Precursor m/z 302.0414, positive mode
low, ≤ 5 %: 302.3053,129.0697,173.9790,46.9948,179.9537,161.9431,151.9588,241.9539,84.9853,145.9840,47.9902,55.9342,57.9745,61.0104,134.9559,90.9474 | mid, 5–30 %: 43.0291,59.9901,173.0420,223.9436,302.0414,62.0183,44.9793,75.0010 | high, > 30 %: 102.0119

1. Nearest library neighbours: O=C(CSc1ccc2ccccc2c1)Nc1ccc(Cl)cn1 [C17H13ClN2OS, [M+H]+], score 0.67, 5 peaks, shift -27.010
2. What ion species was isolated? [M+H]+
3. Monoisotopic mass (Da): 301.0344
4. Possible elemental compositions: C14H11N3OS2 (-0.8 ppm), C9H14F2NO4PS (-2.7 ppm), C12H12ClNO6 (-4.0 ppm), C10H11ClF3NO4 (+4.2 ppm); 30 CHNOPSFCl formulas within 5 ppm
5. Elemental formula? C14H11N3OS2
6. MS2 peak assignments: 173.0420 C11H9S+, 129.0697 C10H9+, 102.0119 C2H4N3S+, 59.9901 CH2NS+, 44.9793 CHS+
7. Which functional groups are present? amide; thioether; benzene ring
8. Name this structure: 2-(2-naphthylsulfanyl)-N-(1,3,4-thiadiazol-2-yl)acetamide
9. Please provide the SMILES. O=C(CSc1ccc2ccccc2c1)Nc1nncs1
10. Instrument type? Orbitrap ID-X, MSn scans merged into one pseudo-MS2
11. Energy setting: merged NCE 20/30/40/60
